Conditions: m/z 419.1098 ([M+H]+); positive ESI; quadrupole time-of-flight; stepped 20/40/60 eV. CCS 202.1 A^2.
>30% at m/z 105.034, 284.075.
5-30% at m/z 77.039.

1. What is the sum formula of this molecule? C20H22N2O4S2
2. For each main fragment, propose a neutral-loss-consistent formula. 284.075 C16H14NO2S+; 105.034 C7H5O+; 77.039 C6H5+
3. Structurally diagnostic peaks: 105.034 = benzoyl; 77.039 = phenyl
4. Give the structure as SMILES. c1ccc(C(=O)Nc2sc3c(c2C(=O)NC2CCS(=O)(=O)C2)CCCC3)cc1
